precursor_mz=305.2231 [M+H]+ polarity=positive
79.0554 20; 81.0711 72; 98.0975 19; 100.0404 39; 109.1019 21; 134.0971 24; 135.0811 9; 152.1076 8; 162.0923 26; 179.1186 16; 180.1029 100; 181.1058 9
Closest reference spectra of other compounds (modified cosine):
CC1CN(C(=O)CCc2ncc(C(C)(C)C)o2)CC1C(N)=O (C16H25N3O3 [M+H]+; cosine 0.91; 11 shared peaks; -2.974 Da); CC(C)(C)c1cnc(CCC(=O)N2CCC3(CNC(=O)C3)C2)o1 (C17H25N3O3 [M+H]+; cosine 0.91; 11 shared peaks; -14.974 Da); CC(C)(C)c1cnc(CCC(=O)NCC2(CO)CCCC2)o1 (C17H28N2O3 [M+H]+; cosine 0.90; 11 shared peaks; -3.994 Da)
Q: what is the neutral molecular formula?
C18H28N2O2
Tentative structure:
CC(C)(C)c1cnc(CCC(=O)NCC2CC3CCC2C3)o1
Compound:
N-({bicyclo[2.2.1]heptan-2-yl}methyl)-3-(5-tert-butyl-1,3-oxazol-2-yl)propanamide
Instrument:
Bruker timsTOF Pro 2
CE:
40 eV
Collision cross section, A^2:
188.5
